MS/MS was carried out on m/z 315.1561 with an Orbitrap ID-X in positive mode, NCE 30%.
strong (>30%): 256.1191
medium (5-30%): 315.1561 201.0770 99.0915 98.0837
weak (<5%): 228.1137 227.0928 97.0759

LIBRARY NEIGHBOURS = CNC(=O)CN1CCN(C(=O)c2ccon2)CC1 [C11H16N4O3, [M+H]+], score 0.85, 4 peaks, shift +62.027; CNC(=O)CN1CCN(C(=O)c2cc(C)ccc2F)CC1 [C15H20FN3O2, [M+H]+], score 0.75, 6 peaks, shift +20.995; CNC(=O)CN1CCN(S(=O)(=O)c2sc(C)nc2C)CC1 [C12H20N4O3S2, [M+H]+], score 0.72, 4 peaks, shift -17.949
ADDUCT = [M+H]+
FORMULA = C15H18N6O2
FRAGMENTS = 256.1191 C13H14N5O+, 227.0928 C12H11N4O+, 201.0770 C10H9N4O+, 99.0915 C5H11N2+, 98.0837 C5H10N2+
SMILES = N1(C(=O)c2nnc3ccccc3n2)CCN(CC(=O)NC)CC1
NAME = 2-[4-(1,2,4-benzotriazine-3-carbonyl)piperazin-1-yl]-N-methylacetamide
